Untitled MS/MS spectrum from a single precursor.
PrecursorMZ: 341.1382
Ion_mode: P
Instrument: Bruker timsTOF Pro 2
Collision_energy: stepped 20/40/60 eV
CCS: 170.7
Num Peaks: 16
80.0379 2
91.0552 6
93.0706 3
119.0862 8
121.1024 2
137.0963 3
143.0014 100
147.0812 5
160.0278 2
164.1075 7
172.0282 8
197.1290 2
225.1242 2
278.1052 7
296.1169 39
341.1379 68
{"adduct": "[M+H]+", "formula": "C15H21ClN4O3", "smiles": "Cn1ncc(Cl)c1C(=O)N1CCC(C2CCC(C(N)=O)O2)CC1"}
